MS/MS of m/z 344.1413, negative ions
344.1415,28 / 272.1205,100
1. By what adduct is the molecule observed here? [M-H]-
2. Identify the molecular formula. C18H20FN3O3
3. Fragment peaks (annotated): 272.1205 C15H15FN3O-
4. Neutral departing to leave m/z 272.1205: C3H4O2
5. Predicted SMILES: Cc1nn(CCC(=O)O)c(C)c1NC(=O)C1CCc2cc(F)ccc21
6. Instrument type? Bruker timsTOF Pro 2
7. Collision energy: 20 eV
8. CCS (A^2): 179.9
